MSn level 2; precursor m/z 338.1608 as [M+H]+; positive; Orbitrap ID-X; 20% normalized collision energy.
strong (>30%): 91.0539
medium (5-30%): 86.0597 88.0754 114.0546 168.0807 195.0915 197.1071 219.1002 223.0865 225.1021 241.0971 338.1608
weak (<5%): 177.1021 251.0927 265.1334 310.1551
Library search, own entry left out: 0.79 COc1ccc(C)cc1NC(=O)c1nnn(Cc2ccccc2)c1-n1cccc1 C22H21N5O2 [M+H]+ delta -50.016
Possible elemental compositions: C18H19N5O2 (-1.0 ppm), C13H20ClN9 (+1.5 ppm), C13H22F3N5S (-3.8 ppm); 19 CHNOPSFCl formulas within 5 ppm
What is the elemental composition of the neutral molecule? C18H19N5O2
Give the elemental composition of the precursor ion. C18H20N5O2+
Putative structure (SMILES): O=C(c1nnn(Cc2ccccc2)c1-n1cccc1)N1CCOCC1
